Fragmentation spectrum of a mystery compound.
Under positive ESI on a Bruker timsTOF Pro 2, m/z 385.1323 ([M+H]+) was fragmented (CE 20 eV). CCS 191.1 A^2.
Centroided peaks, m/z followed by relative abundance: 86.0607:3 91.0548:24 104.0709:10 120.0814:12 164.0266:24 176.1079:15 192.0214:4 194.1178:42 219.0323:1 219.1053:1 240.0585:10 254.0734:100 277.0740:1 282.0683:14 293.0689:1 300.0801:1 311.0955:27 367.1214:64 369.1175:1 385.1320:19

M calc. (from [M+H]+): 385.1323 - 1.0073 = 384.1250 Da
Elemental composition C21H21ClN2O3 (+2.5 ppm, RDBE 12), picked from 136 formulas within 10 ppm.
Fragment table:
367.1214 C21H20ClN2O2+, loss of water (H2O)
311.0955 C18H16ClN2O+, loss of C3H6O2 (methyl acetate or propionic acid)
194.1178 C11H16NO2+, loss of C10H6ClNO
164.0266 C9H7ClN+, loss of C12H15NO3
91.0548 C7H7+, loss of C14H15ClN2O3; benzyl/tropylium
Rough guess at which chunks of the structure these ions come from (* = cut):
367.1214 *C(=O)C(C)CN(Cc1ccccc1)C(=O)Cc1c[nH]c2cc(Cl)ccc12
311.0955 *CN(Cc1ccccc1)C(=O)Cc1c[nH]c2cc(Cl)ccc12
194.1178 *N(Cc1ccccc1)CC(C)C(=O)O
164.0266 *Cc1c[nH]c2cc(Cl)ccc12
Taken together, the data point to CC(CN(Cc1ccccc1)C(=O)Cc1c[nH]c2cc(Cl)ccc12)C(=O)O (C21H21ClN2O3).
